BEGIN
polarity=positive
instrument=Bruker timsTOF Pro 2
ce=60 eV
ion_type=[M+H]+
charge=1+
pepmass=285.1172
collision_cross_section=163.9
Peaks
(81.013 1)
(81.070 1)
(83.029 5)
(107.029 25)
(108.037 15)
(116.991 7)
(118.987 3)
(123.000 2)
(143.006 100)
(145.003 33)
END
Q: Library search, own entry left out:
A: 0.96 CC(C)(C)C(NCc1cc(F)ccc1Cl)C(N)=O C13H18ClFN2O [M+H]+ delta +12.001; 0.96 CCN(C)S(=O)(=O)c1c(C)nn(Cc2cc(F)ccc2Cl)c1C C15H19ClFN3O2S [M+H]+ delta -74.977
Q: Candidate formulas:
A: C10H19F2N2O3P (-0.7 ppm), C14H18ClFN2O (+2.7 ppm), C10H22FN2O2PS (-8.6 ppm); 30 CHNOPSFCl formulas within 10 ppm
Q: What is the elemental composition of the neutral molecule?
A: C14H18ClFN2O
Q: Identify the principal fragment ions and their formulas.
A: 143.006 C7H5ClF+; 108.037 C7H5F+; 107.029 C7H4F+
Q: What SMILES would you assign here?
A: NC(=O)C1CCCCC1NCc1ccc(Cl)cc1F
